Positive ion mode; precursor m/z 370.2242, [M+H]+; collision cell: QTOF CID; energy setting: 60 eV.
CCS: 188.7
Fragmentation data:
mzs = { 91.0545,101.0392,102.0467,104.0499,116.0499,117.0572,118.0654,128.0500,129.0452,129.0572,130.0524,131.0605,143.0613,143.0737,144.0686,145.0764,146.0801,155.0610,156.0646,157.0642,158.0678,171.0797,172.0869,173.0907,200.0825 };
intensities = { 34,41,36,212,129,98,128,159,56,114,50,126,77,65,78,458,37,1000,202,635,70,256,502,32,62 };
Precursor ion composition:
C20H28N5O2+
Which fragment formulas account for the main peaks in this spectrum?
172.0869 C10H10N3+; 171.0797 C12H11O+; 157.0642 C11H9O+; 155.0610 C10H7N2+; 145.0764 C9H9N2+; 128.0500 C9H6N+; 116.0499 C8H6N+; 104.0499 C7H6N+
Formula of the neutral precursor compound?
C20H27N5O2
Key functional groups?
amide; tertiary amine; aniline nitrogen; benzene ring; morpholine; pyrrolidine; pyrazole
SMILES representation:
C(=O)(c1cccc(Nc2cnn(C)c2)c1)N1CCC(N2CCOCC2)C1C
What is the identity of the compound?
1-methyl-N-{3-[(2R,3R)-2-methyl-3-(morpholin-4-yl)pyrrolidine-1-carbonyl]phenyl}-1H-pyrazol-4-amine
